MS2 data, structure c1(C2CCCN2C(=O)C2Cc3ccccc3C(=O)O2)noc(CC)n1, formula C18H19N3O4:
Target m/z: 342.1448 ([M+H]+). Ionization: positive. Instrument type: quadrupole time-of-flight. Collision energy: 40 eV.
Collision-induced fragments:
70.065 : 22% "C4H8N+"
91.054 : 16% "C7H7+"
96.045 : 4% "C5H6NO+"
119.050 : 100% "C8H7O+"
131.049 : 13% "C9H7O+"
133.029 : 7% "C8H5O2+"
147.044 : 15% "C9H7O2+"
CCS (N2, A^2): 175.0
